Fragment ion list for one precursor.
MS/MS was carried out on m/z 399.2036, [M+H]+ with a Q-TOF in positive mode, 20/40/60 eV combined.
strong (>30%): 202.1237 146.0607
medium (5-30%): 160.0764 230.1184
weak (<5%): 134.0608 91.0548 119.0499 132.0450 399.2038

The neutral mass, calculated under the [M+H]+ assumption, is 399.2036 - 1.0073 = 398.1963 Da.
The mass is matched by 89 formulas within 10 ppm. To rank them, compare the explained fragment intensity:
C18H27FN4O5 -0.6 ppm, 100%
C14H26N10O2S +0.6 ppm, 100%
C21H26N4O4 +2.3 ppm, 100%
Parsimony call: C21H26N4O4 (+2.3 ppm, RDBE 11) beats C18H27FN4O5, which covers the fragments equally but needs more heteroatom kinds.
Peak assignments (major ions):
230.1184 C14H16NO2+, loss of C7H11N3O2
202.1237 C13H16NO+, loss of C8H11N3O3
160.0764 C10H10NO+, loss of C11H17N3O3
146.0607 C9H8NO+, loss of C12H19N3O3
134.0608 C8H8NO+, loss of C13H19N3O3
Which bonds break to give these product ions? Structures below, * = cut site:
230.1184 *C(=O)C(CC(C)C)N1Cc2ccccc2C1=O
202.1237 *C(CC(C)C)N1Cc2ccccc2C1=O
160.0764 *CC(*)N1Cc2ccccc2C1=O
146.0607 *C(*)N1Cc2ccccc2C1=O
It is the C21H26N4O4 compound drawn as CC(C)CC(C(=O)N1CCCC2(C1)NC(=O)NC2=O)N1Cc2ccccc2C1=O.
